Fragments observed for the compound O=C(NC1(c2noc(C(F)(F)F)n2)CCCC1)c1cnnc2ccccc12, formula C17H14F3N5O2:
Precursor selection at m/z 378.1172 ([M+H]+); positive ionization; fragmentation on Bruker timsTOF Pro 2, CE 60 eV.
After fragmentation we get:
msms <- data.frame(masses = c(75.024, 77.040, 101.039, 102.047, 117.058, 129.046, 130.053, 131.060, 144.069, 146.072, 152.063, 165.071, 168.080, 174.067, 185.108, 212.119),
  heights = c(125, 183, 653, 463, 136, 218, 1000, 642, 120, 184, 140, 105, 157, 205, 162, 135))
CCS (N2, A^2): 185.9
